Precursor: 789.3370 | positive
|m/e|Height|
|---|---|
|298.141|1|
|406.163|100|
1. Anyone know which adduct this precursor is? [2M+Na]+
2. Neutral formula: C22H25NO5
3. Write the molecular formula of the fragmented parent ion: C44H50N2NaO10+
4. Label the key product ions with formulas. 406.163 C22H25NNaO5+
5. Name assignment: N-[(2,3-dihydro-1,4-benzodioxin-2-yl)methyl]-N-methyl-2-[(oxolan-2-yl)methoxy]benzamide
6. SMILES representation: CN(CC1COc2ccccc2O1)C(=O)c1ccccc1OCC1CCCO1
7. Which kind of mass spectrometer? Bruker timsTOF Pro 2
8. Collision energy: 60 eV
9. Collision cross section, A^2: 259.8
